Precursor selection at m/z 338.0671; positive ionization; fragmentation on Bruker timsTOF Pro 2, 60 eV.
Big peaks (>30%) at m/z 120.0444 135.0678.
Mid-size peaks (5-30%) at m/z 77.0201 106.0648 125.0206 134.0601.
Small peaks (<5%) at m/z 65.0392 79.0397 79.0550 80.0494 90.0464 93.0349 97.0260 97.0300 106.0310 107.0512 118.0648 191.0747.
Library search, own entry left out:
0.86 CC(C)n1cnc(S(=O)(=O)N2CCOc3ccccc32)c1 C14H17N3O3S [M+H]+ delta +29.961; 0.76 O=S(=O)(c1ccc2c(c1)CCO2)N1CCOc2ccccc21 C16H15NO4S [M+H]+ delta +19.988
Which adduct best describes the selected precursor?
[M+H]+
Mass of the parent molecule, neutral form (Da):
337.0596
Deduce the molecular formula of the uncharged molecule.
C13H14F3NO4S
Structure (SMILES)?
CS(=O)(=O)c1ccc2c(c1)N(C(=O)CCC(F)(F)F)CCO2
